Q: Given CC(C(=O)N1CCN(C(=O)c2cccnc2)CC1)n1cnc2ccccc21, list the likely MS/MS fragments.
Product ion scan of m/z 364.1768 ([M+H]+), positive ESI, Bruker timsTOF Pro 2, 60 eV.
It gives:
{175.0875, 26},{149.0720, 5},{145.0768, 11},{119.0616, 19},{108.0452, 10},{106.0297, 100},{84.0693, 8},{78.0352, 64}
Ion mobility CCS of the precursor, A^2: 181.4
